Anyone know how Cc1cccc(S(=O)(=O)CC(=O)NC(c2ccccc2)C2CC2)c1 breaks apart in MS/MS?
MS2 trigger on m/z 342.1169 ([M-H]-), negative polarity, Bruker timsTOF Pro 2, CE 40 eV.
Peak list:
strong (>30%): 78.986 [CH3O2S-] 169.033 [C8H9O2S-]
medium (5-30%): 63.963 [O2S-] 105.071 [C8H9-] 155.017 [C7H7O2S-]
weak (<5%): 107.050 195.013 [C9H7O3S-]
Collision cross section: 184.0
